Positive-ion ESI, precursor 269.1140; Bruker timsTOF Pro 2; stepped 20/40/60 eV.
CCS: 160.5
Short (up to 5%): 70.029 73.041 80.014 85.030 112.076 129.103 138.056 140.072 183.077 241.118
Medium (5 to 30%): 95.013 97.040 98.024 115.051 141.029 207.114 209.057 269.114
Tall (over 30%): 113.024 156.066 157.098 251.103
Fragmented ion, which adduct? [M+H]+
MolecularFormula: C12H16N2O5
Structural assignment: CC(C)N1C(=O)CC(NC(=O)C2(C(=O)O)CC2)C1=O
Compound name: 1-{[2,5-dioxo-1-(propan-2-yl)pyrrolidin-3-yl]carbamoyl}cyclopropane-1-carboxylic acid
